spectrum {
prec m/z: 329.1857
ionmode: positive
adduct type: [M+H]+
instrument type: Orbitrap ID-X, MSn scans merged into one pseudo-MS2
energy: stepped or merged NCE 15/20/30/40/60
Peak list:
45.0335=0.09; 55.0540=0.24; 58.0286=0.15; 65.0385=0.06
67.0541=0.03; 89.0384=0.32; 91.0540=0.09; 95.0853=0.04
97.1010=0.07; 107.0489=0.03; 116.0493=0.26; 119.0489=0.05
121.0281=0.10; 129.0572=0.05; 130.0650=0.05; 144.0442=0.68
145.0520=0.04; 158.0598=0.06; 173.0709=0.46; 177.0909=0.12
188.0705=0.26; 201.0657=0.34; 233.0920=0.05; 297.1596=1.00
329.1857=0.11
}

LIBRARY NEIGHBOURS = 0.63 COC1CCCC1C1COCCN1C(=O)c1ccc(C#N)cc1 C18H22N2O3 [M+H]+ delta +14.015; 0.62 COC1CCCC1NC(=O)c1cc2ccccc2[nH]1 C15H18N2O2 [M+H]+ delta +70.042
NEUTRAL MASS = 328.1787
CANDIDATE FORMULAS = C19H24N2O3 (-0.8 ppm), C12H24N8OS (-2.9 ppm), C16H25FN2O4 (-4.3 ppm); 18 CHNOPSFCl formulas within 5 ppm
FORMULA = C19H24N2O3
FRAGMENTS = 297.1596 C18H21N2O2+; 173.0709 C10H9N2O+; 144.0442 C9H6NO+
GROUPS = ester, amide, methoxy, benzene ring, indole
SMILES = COC(=O)c1cn(CC(=O)NC2CCCCCC2)c2ccccc12
